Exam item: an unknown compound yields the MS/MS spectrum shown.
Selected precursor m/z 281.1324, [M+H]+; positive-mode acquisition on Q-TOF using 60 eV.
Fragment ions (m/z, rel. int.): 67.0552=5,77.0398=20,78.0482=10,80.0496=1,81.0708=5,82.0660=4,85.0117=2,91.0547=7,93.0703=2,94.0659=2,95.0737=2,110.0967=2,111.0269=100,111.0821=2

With [M+H]+ as the ion type, we get M = 281.1324 - 1.0073 = 280.1251.
23 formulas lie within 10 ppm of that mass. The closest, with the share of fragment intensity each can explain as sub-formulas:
C11H21FN2O3S -2.0 ppm, 96%
C14H20N2O2S +2.1 ppm, 100%
C11H18F2N2O4 +5.9 ppm, 96%
C7H17FN8OS +7.6 ppm, 100%
Candidate C14H20N2O2S preferred (+2.1 ppm, RDBE 6); candidates such as C7H17FN8OS achieve the same coverage only with more heteroatom kinds.
How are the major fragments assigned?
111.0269 C6H7S+, loss of C8H14N2O2
91.0547 C7H7+, loss of C7H14N2O2S
82.0660 C5H8N+, loss of C9H13NO2S
81.0708 C6H9+, loss of C8H12N2O2S
77.0398 C6H5+, loss of C8H16N2O2S
67.0552 C5H7+, loss of C9H14N2O2S
The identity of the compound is Cc1csc(CNC(=O)NC2CC23CCOCC3)c1, formula C14H20N2O2S.
